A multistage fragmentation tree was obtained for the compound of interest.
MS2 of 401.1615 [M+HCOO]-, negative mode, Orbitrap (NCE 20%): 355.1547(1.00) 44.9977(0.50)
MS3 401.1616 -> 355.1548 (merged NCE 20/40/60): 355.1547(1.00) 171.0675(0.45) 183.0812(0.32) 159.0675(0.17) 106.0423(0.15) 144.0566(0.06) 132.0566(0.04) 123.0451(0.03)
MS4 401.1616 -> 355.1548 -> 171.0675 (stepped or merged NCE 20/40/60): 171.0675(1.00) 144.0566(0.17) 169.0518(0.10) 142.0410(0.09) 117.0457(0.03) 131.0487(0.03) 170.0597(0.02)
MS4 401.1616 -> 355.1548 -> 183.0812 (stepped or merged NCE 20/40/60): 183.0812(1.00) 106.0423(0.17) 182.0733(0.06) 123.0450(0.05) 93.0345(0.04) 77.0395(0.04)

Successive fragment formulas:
C23H21N4O3- -(CH2O2)-> C22H19N4O- -(C13H12O)-> C9H7N4-
C23H21N4O3- -(CH2O2)-> C22H19N4O- -(C9H8N4)-> C13H11O-
Top-ranked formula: C22H20N4O
Assign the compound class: Benzene and substituted derivatives / Diphenylethers
Structure, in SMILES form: O(c1ccccc1)c1ccc(CCNc2ncnc3ccc(N)cc23)cc1
